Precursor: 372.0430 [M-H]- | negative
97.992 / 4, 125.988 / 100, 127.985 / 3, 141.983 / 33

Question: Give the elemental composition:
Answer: C14H16ClN3O5S
Question: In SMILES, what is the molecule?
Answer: CCN(c1cnn(C)c1)S(=O)(=O)c1ccc(OCC(=O)O)c(Cl)c1
Question: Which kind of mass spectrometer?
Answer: Bruker timsTOF Pro 2
Question: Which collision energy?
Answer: 60 eV
Question: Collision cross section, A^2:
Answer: 184.1
